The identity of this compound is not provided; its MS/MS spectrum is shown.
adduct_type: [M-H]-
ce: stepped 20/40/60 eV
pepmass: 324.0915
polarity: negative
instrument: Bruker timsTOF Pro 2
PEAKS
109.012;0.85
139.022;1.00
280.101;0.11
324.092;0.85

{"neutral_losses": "CO2 (carbon dioxide) to 280.101", "formula": "C15H19NO5S", "smiles": "O=C(NC(C(=O)O)C1CCCOC1)c1cc2c(s1)CCOC2", "name": "2-(oxan-3-yl)-2-({4H,6H,7H-thieno[3,2-c]pyran-2-yl}formamido)acetic acid"}
